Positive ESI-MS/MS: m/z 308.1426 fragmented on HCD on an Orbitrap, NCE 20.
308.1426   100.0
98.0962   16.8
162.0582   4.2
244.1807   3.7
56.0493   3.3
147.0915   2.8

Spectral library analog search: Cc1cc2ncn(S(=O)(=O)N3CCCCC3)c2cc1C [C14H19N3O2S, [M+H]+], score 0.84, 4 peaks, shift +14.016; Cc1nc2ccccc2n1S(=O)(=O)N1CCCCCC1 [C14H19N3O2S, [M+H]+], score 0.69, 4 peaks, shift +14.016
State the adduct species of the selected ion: [M+H]+
State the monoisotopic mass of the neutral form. 307.1354
What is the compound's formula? C15H21N3O2S
Determine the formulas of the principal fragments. 162.0582 C6H12NO2S+; 98.0962 C6H12N+; 56.0493 C3H6N+
SMILES: O=S(=O)(N1CCC(C)CC1)n1cnc2cc(C)c(C)cc21
